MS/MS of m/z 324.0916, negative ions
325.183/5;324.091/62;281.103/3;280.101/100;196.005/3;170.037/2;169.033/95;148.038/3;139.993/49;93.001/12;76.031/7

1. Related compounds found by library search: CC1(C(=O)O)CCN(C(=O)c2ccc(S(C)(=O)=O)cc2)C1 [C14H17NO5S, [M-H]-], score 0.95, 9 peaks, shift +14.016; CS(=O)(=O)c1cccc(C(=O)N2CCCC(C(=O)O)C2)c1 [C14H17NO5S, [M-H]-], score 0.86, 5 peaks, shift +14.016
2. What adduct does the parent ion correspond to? [M-H]-
3. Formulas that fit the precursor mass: C15H19NO5S (+1.5 ppm), C17H16N3O2P (+2.7 ppm), C9H17F5N3O2P (+3.1 ppm), C9H20N5O4PS (+4.7 ppm), C12H23NO5S2 (-8.9 ppm); 58 CHNOPSFCl formulas within 10 ppm
4. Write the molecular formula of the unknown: C15H19NO5S
5. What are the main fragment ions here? 280.101 C14H18NO3S-; 169.033 C8H9O2S-; 139.993 C6H4O2S-; 93.001 C2H5O2S-; 76.031 C6H4-
6. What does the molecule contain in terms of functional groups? carboxylic acid, amide, sulfone, benzene ring, piperidine
7. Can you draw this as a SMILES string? CCS(=O)(=O)c1ccc(C(=O)N2CCCC(C(=O)O)C2)cc1
8. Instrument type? Bruker timsTOF Pro 2
9. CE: 20/40/60 eV combined
10. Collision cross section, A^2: 180.8
